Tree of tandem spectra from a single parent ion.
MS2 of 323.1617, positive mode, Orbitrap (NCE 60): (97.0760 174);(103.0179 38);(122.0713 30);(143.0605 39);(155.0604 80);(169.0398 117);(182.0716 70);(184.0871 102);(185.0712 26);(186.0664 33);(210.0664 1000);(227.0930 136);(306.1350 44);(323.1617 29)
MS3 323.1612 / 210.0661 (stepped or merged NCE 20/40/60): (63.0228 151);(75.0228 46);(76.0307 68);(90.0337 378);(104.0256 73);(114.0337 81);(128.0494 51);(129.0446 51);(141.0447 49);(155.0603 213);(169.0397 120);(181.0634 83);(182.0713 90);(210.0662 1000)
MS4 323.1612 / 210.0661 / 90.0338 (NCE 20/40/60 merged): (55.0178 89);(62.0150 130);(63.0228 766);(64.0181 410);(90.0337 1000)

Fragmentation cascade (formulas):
C17H19N6O+, minus C5H11N3 gives C12H8N3O+, minus C6H4N2O gives C6H4N+
{"adduct": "[M+H]+", "formula": "C17H18N6O", "smiles": "Cc1cc(Nc2ccc(C(N)=O)cc2)nc(-n2nc(C)cc2C)n1"}
